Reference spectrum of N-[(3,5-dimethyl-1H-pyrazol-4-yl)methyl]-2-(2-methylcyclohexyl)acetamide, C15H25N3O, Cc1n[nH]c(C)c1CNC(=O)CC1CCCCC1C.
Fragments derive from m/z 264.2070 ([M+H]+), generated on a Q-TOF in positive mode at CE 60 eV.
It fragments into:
# LOW (up to 5%)
80.0507 [C5H6N+]
# MID (5 to 30%)
68.0504 [C4H6N+], 82.0661 [C5H8N+], 97.0769 [C5H9N2+]
# HIGH (over 30%)
109.0767 [C6H9N2+]
CCS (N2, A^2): 172.9
